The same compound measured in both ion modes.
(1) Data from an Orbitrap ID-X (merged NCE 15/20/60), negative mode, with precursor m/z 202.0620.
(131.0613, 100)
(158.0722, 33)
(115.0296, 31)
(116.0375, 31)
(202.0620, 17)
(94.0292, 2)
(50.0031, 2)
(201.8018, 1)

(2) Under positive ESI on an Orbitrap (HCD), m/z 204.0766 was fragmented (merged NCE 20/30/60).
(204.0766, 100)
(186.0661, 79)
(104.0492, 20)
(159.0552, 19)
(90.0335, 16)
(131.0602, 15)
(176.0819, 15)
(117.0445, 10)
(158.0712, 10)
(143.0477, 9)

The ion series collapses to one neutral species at 203.0693 from 202.0620 as [M-H]-; 203.0693 from 204.0766 as [M+H]+.
Question: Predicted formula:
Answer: C10H9N3O2
Question: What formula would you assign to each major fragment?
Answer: from the [M-H]- precursor, 158.0722 C9H8N3-
Question: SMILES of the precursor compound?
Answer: Cn1cc(-c2ncccc2C(=O)O)cn1
